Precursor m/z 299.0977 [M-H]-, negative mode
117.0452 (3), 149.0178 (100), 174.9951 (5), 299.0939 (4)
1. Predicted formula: C15H16N4OS
2. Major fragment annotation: 174.9951 C8H3N2OS-, 149.0178 C7H5N2S-, 117.0452 C7H5N2-
3. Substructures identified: amide, benzene ring, pyrazole
4. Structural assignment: Cc1nn(C)c(C)c1CC(=O)Nc1ccc2nscc2c1
5. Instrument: Bruker timsTOF Pro 2
6. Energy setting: 40 eV
7. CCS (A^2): 176.5
